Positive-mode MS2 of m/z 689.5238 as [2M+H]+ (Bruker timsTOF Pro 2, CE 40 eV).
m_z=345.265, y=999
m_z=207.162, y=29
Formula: C20H32N4O
Fragments: 345.265 C20H33N4O+
Rdbe: 7
Smiles: O=C(CC1CCCCCC1)N1CCCC1c1nnc2n1CCCCC2
